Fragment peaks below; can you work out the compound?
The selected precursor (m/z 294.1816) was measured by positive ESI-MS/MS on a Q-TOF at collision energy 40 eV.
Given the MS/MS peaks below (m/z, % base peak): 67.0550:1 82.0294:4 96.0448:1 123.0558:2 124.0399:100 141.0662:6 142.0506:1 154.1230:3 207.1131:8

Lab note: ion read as [M+H]+, so M = 294.1816 - 1.0073 = 293.1743 Da.
Against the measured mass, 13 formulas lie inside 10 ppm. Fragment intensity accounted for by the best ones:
C8H23N9OS -1.0 ppm, 11%
C15H23N3O3 +1.3 ppm, 100%
C10H24ClN7O +4.2 ppm, 89%
C9H24N7O2P +4.8 ppm, 18%
C8H20FN9O2 +6.6 ppm, 16%
Chosen: C15H23N3O3. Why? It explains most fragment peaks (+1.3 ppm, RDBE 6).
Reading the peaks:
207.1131 C11H15N2O2+, loss of C4H9NO
141.0662 C6H9N2O2+, loss of C9H15NO
124.0399 C6H6NO2+, loss of C9H18N2O
82.0294 C4H4NO+, loss of C11H20N2O2
Pieces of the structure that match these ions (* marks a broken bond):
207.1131 *C1CCCC1NC(=O)c1nc(C)oc1C
141.0662 *NC(=O)c1nc(C)oc1C
124.0399 *C(=O)c1nc(C)oc1C
Structure: Cc1nc(C(=O)NC2CCCC2N2CCC(O)C2)c(C)o1 (C15H23N3O3).
